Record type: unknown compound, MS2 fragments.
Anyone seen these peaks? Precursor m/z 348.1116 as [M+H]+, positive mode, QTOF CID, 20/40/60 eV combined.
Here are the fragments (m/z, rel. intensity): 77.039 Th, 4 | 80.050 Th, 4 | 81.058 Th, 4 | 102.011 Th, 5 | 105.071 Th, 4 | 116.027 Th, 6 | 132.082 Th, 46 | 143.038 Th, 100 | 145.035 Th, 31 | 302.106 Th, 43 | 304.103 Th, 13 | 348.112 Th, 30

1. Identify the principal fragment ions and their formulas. 302.106 C16H17ClN3O+; 143.038 C6H8ClN2+; 132.082 C9H10N+; 80.050 C5H6N+; 77.039 C6H5+
2. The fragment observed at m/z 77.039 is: C6H5+
3. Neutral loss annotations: CH2O2 (formic acid (or H2O + CO)) to 302.106
4. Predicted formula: C17H18ClN3O3
5. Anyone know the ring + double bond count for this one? 10
6. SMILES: Cc1nn(CC(=O)N2CCc3ccccc3C2C(=O)O)c(C)c1Cl
